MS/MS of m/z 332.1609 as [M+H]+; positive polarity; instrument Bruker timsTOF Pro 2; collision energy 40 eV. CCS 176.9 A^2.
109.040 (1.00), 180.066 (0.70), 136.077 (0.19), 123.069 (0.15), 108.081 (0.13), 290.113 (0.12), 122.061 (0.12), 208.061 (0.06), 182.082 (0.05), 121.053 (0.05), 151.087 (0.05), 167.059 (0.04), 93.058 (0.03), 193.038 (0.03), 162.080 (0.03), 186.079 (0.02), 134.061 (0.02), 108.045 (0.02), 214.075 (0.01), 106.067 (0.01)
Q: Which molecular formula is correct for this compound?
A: C17H21N3O4
Q: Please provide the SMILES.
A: Cc1nn(C(C)C)cc1C(=O)N(C)c1ccc(OCC(=O)O)cc1
